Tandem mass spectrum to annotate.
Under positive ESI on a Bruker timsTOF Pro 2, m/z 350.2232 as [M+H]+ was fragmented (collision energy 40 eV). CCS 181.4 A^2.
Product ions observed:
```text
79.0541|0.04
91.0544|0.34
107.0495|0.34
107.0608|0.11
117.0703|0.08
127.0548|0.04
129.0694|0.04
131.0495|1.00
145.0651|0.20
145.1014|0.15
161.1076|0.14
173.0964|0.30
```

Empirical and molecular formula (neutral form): C22H27N3O. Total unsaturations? 11. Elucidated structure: c1ccc(N2CCC(NC3CC4(CCC4)Oc4ccccc43)CC2)nc1.
